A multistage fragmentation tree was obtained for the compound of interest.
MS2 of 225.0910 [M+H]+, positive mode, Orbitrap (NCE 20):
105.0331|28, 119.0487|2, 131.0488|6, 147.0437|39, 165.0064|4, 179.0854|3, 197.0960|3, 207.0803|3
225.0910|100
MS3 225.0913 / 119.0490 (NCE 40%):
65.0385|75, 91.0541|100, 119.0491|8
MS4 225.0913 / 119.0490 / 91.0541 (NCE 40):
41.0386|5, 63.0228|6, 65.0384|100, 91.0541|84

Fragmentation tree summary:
C15H13O2+, minus C7H6O gives C8H7O+, minus CO gives C7H7+
What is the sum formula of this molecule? C15H12O2
Which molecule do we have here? 4-Hydroxychalcone
Elucidated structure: O=C(C=Cc1ccc(O)cc1)c1ccccc1
